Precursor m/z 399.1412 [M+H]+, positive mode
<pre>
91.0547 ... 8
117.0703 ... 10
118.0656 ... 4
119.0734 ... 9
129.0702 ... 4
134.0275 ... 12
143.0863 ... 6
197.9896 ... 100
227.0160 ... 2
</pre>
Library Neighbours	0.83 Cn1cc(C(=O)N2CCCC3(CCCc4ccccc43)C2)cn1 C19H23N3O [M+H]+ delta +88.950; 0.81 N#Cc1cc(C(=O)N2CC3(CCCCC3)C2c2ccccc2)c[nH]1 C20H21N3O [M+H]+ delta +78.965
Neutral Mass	398.1334
Formula	C18H26N2O4S2
Precursor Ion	C18H27N2O4S2+
Fragments	197.9896 C4H8NO4S2+, 134.0275 C4H8NO2S+, 119.0734 C8H9N+, 117.0703 C9H9+, 91.0547 C7H7+
Diagnostic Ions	91.0547 = benzyl/tropylium
Smiles	C1CS(=O)(=O)CCN1S(=O)(=O)N1CC2(CCCCC2)C1c1ccccc1
Name	4-({1-phenyl-2-azaspiro[3.5]nonan-2-yl}sulfonyl)-1lambda6-thiomorpholine-1,1-dione
Instrument	Bruker timsTOF Pro 2
Collision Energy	40 eV
Ccs	190.0
